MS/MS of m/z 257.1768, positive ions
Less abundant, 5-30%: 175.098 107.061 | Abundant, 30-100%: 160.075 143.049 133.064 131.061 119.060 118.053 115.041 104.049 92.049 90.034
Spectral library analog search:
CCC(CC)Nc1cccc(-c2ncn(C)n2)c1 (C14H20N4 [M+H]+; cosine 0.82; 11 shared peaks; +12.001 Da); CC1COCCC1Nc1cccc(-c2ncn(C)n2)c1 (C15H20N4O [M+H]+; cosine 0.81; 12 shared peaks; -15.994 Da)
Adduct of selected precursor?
[M+H]+
Monoisotopic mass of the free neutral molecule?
256.1688
Identify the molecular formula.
C15H20N4
Can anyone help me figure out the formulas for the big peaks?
175.098 C9H11N4+, 160.075 C8H8N4+, 143.049 C8H5N3+, 92.049 C6H6N+, 90.034 C6H4N+
Note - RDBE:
8
Proposed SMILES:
C(C)(Nc1cccc(-c2ncn(C)n2)c1)C1CCC1
Instrument:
Bruker timsTOF Pro 2
Which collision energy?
60 eV
Collision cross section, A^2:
165.8
